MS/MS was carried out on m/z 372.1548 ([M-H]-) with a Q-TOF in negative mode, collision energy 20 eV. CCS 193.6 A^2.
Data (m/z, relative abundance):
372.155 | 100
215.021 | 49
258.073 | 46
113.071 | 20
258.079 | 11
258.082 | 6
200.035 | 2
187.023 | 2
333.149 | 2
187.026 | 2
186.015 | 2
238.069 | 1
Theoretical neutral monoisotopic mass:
373.1613
Calculated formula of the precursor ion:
C17H21F3N3O3-
Determine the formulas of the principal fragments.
258.082 C14H10F2N3-; 215.021 C9H4F3NO2-; 113.071 C5H9N2O-
Composition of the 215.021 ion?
C9H4F3NO2-
Product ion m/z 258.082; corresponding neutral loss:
C3H11FO3
Elemental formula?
C17H22F3N3O3
What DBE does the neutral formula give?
7
Functional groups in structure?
lactam; urea; benzene ring; piperazine; trifluoromethyl
Identify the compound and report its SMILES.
C(NC(=O)N1CCNC(=O)C1C)c1ccc(OC(C)C)cc1C(F)(F)F
